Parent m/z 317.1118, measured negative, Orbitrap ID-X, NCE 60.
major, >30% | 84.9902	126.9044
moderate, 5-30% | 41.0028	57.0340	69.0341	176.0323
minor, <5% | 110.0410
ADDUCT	[M-H]-
NEUTRAL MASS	318.1191
CANDIDATE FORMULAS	C14H17F3N2O3 (-0.2 ppm), C7H17F3N8OS (-2.3 ppm), C11H18F4N2O4 (-3.8 ppm), C11H18N4O7 (+4.8 ppm); 29 CHNOPSFCl formulas within 5 ppm
FORMULA	C14H17F3N2O3
RDBE	6
